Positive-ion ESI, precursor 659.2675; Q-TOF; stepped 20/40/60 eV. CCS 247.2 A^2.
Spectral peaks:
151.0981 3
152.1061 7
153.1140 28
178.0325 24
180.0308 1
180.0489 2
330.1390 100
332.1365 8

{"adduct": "[2M+H]+", "formula": "C16H19N5OS", "fragments": "330.1390 C16H20N5OS+, 178.0325 C9H8NOS+, 153.1140 C7H13N4+, 151.0981 C7H11N4+", "smiles": "CCc1nnc2n1CCN(Cc1nc(-c3ccsc3)oc1C)C2", "name": "4-({3-ethyl-5H,6H,7H,8H-[1,2,4]triazolo[4,3-a]pyrazin-7-yl}methyl)-5-methyl-2-(thiophen-3-yl)-1,3-oxazole"}
